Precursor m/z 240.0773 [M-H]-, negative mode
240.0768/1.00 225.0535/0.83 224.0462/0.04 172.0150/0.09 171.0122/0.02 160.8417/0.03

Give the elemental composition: C13H11N3O2. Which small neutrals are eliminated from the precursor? CH3 (a methyl radical) to 225.0535. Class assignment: Indoles and derivatives / Indolines. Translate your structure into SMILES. COc1ccc2c(c1)C(=Cc1cnc[nH]1)C(=O)N2. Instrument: Orbitrap ID-X. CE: 20% (normalized).
